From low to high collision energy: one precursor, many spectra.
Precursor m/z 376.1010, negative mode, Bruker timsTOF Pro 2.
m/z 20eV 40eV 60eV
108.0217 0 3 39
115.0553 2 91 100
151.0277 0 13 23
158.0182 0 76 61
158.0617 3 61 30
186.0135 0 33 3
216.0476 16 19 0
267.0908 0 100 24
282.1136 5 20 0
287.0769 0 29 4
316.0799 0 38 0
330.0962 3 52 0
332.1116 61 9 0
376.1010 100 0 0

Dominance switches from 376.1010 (C19H16F2NO5-) to 115.0553 (C9H7-) across the collision energy range.
Q: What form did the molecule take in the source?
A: [M-H]-
Q: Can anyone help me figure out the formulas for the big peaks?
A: 332.1116 C18H16F2NO3-; 330.0962 C18H14F2NO3-; 316.0799 C17H12F2NO3-; 282.1136 C17H16NO3-; 267.0908 C13H14FNO4-; 216.0476 C9H8F2NO3-; 186.0135 C8H4F2O3-; 158.0617 C10H8NO-
Q: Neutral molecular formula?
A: C19H17F2NO5
Q: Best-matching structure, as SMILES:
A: c1c(C(=O)NC2(C(=O)O)Cc3ccccc3C2)ccc(OC)c1OC(F)F
